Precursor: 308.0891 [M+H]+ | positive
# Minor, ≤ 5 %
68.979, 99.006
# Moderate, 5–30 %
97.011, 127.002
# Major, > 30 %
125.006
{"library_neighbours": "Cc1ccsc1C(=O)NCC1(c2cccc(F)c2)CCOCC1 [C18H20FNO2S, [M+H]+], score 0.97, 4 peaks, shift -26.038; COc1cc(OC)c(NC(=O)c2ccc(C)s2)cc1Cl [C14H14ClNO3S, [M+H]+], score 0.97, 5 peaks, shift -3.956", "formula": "C14H17N3OS2", "smiles": "Cc1csc(N2CCN(C(=O)c3sccc3C)CC2)n1", "instrument": "Bruker timsTOF Pro 2", "collision_energy": "60 eV", "ccs": "167.9"}
